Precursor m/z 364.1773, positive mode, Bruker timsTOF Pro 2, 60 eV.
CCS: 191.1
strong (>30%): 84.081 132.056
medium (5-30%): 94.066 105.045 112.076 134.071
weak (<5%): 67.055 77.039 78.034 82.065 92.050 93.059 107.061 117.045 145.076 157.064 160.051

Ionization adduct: [M+H]+
Elemental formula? C20H21N5O2
PRECURSOR_FORMULA: C20H22N5O2+
Formula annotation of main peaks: 132.056 C7H6N3+; 105.045 C6H5N2+; 84.081 C5H10N+
Detected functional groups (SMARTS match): amide; urea; benzene ring; piperidine; pyrazole
Connectivity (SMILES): O=C(Nc1ccc2[nH]ncc2c1)C1CCN(C(=O)Nc2ccccc2)CC1
